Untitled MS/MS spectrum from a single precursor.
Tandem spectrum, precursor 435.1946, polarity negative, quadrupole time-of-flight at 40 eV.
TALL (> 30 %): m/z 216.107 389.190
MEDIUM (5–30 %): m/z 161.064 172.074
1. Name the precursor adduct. [M+HCOO]-
2. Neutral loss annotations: CH2O2 (formic acid from the adduct) to 389.190
3. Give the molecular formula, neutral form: C21H30N2O3S
4. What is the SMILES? O=C(NC1CC1)c1ccc(CN(C2CC2)S(=O)(=O)CC2CCCCC2)cc1
